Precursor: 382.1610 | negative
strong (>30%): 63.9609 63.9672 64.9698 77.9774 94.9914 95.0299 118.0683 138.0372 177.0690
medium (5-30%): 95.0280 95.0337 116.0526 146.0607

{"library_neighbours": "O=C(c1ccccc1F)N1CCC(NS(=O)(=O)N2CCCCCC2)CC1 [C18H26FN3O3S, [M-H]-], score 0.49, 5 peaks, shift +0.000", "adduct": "[M-H]-", "formula": "C18H26FN3O3S", "precursor_ion": "C18H25FN3O3S-", "fragments": "94.9914 H3N2O2S-, 77.9774 CH2O2S-, 63.9609 O2S-", "groups": "amide; sulfonamide; benzene ring; piperidine; aryl fluoride", "name": "N-[1-(2-fluorobenzoyl)piperidin-4-yl]-2-methylpiperidine-1-sulfonamide", "smiles": "CC1CCCCN1S(=O)(=O)NC1CCN(C(=O)c2ccccc2F)CC1", "instrument": "Bruker timsTOF Pro 2", "collision_energy": "60 eV", "ccs": "194.7"}
